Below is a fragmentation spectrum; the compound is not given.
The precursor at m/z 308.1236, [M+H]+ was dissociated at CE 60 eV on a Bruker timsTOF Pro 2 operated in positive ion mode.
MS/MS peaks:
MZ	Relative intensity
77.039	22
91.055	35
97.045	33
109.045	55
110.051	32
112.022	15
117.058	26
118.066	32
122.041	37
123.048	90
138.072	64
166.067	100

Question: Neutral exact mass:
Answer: 307.1155
Question: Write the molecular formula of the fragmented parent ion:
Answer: C15H19FN3OS+
Question: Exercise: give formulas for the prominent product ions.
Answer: 166.067 C9H9FNO+, 138.072 C8H9FN+, 123.048 C7H6FN+, 122.041 C7H5FN+, 109.045 C7H6F+
Question: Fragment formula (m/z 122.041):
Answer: C7H5FN+
Question: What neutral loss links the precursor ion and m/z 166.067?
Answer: C6H10N2S
Question: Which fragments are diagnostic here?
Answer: 109.045 = fluorobenzyl, 77.039 = phenyl
Question: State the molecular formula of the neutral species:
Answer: C15H18FN3OS
Question: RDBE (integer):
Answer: 8
Question: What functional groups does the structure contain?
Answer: amide; aniline nitrogen; benzene ring; thiazole; aryl fluoride
Question: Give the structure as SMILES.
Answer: Cc1ncc(CN(C)C(=O)c2ccc(N(C)C)c(F)c2)s1
Question: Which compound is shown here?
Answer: 4-(dimethylamino)-3-fluoro-N-methyl-N-[(2-methyl-1,3-thiazol-5-yl)methyl]benzamide
